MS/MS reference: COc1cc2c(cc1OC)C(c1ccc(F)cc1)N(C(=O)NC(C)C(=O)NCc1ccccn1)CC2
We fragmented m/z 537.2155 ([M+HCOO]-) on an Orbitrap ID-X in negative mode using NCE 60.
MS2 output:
41.998   58 <CNO->, 44.998   86, 95.029   19 <C6H4F->, 111.019   9 <C4H3N2O2->, 130.065   18 <C9H8N->,
174.055   10, 178.097   100 <C9H12N3O->, 204.076   48 <C10H10N3O2->
